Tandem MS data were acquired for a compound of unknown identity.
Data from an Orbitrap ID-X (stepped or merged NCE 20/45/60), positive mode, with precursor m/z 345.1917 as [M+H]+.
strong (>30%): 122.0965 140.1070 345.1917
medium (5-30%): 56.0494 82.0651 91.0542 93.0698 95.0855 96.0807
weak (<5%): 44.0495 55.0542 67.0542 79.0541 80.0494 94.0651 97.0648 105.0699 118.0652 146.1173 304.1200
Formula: C18H24N4O3
Smiles: CC1(c2cccc(NC(=O)CCC3CCNCC3)c2)NC(=O)NC1=O
